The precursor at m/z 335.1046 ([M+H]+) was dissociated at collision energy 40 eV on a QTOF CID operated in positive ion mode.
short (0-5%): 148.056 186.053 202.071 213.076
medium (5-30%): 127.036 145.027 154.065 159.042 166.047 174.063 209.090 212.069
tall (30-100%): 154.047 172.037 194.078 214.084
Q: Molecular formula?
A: C14H17F3N2O2S
Q: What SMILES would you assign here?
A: O=S(=O)(NC1CCN(c2ccccc2C(F)(F)F)C1)C1CC1
